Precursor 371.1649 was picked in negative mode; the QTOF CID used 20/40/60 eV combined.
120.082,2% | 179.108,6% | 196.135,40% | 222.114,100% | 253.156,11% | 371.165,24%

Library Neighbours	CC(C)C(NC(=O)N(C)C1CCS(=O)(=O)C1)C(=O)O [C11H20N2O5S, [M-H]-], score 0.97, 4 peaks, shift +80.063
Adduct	[M-H]-
Neutral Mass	372.1719
Formula	C17H28N2O5S
Fragments	253.156 C13H21N2O3-; 222.114 C12H16NO3-; 196.135 C11H18NO2-; 179.108 C11H15O2-
Smiles	CN(C(=O)NC(C(=O)O)C(C1CCC1)C1CCC1)C1CCS(=O)(=O)C1
